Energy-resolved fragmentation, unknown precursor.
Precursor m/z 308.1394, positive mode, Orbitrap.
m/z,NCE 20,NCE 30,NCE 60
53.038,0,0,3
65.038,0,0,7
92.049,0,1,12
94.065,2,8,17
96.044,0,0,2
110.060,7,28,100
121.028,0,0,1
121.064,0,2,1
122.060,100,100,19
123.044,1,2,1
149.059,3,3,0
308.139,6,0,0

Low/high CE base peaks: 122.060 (C7H8NO+) / 110.060 (C6H8NO+).
Q: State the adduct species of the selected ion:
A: [M+H]+
Q: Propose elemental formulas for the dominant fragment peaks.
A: 122.060 C7H8NO+; 110.060 C6H8NO+; 94.065 C6H8N+; 92.049 C6H6N+
Q: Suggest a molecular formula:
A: C18H17N3O2
Q: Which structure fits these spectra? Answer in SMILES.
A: COc1ncccc1CN(C)C(=O)c1nccc2ccccc12
Q: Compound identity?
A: N-[(2-METHOXYPYRIDIN-3-YL)METHYL]-N-METHYLISOQUINOLINE-1-CARBOXAMIDE
